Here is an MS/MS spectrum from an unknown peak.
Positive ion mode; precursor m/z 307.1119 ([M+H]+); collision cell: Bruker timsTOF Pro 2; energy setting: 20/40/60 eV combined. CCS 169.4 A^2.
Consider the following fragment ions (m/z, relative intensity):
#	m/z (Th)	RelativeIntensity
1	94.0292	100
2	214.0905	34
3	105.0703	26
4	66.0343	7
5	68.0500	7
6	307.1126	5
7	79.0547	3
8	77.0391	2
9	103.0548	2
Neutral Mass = 306.1038
Precursor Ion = C15H19N2O3S+
Fragments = 214.0905 C10H16NO2S+, 105.0703 C8H9+, 94.0292 C5H4NO+, 68.0500 C4H6N+, 66.0343 C4H4N+
Diagnostic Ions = 77.0391 = phenyl
Formula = C15H18N2O3S
Rdbe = 8
Groups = amide; benzene ring
Smiles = O=C(NCCS(=O)(=O)CCc1ccccc1)c1ccc[nH]1
